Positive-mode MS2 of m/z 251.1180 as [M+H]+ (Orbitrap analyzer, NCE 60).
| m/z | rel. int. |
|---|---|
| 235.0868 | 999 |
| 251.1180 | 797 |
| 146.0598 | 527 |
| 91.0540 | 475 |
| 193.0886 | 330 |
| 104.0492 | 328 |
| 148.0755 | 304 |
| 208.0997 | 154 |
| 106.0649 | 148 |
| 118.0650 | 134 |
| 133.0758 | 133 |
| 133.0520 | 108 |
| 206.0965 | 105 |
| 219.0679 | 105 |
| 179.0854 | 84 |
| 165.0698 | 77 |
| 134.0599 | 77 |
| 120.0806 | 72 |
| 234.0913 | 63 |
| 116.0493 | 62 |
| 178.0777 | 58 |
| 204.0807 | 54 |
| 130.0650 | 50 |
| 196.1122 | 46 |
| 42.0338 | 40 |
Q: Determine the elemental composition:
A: C16H14N2O
Q: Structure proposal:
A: c1ccc2c(c1)c(=O)nc(Cc1ccccc1)n2C
Q: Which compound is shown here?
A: Arborine
